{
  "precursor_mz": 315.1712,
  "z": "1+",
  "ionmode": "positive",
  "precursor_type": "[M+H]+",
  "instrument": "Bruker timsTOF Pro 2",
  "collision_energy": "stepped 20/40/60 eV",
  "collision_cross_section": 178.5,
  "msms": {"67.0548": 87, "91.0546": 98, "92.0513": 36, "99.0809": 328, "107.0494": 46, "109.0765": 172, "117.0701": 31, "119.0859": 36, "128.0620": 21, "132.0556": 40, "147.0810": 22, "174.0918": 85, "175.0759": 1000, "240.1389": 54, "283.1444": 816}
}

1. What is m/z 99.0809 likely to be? C6H11O+
2. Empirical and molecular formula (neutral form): C18H22N2O3
3. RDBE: 9
4. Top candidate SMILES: COC1(c2noc(-c3cc4c(cc3O)CCCC4)n2)CCCC1
5. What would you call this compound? 3-[3-(1-methoxycyclopentyl)-1,2,4-oxadiazol-5-yl]-5,6,7,8-tetrahydronaphthalen-2-ol
